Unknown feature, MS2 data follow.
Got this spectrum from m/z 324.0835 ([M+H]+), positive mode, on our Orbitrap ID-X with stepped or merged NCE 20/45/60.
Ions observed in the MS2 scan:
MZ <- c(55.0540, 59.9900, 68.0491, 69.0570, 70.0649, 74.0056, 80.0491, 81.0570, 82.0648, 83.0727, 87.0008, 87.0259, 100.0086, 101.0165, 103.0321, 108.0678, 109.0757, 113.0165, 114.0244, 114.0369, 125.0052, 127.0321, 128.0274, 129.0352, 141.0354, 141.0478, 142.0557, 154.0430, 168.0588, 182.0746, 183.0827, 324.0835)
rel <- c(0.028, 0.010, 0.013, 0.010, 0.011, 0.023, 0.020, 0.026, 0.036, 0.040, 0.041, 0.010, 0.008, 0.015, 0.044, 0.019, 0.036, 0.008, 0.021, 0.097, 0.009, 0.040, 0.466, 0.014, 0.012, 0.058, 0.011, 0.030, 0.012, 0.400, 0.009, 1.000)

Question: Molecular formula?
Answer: C14H17N3O2S2
Question: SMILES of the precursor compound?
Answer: Cc1nsc(N2CCC(S(=O)(=O)c3ccccc3)CC2)n1
